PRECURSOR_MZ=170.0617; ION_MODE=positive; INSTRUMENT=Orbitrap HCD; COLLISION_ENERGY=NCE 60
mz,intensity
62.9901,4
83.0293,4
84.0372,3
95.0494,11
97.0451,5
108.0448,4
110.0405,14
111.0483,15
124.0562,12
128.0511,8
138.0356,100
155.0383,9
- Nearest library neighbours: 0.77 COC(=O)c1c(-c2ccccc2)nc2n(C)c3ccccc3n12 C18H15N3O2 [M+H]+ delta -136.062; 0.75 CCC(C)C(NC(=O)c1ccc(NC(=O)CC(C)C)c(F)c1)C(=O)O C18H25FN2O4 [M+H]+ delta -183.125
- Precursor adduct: [M+H]+
- Neutral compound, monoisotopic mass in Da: 169.0539
- Assigned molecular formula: C8H8FNO2
- Structure, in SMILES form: CNc1ccc(C(=O)O)cc1F
